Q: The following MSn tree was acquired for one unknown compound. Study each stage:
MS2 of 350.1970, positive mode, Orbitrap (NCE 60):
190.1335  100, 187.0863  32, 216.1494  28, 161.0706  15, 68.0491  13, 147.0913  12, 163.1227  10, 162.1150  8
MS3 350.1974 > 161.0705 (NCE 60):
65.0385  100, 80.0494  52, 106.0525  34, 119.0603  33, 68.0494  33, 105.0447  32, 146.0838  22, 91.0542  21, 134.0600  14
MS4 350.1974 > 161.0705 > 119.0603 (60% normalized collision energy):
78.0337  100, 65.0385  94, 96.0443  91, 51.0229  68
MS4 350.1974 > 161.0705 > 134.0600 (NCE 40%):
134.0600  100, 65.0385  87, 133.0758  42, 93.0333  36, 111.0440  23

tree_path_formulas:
C20H24N5O+ -(C11H15N3)-> C9H9N2O+ -(C2H2O)-> C7H7N2+
C20H24N5O+ -(C11H15N3)-> C9H9N2O+ -(CHN)-> C8H8NO+
Question: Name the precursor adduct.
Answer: [M+H]+
Question: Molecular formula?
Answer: C20H23N5O
Question: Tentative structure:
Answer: CCc1cc(N2CCN(c3nc4ccccc4o3)CC2)nc(C2CC2)n1
Question: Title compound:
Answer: 2-[4-(2-cyclopropyl-6-ethylpyrimidin-4-yl)piperazin-1-yl]-1,3-benzoxazole
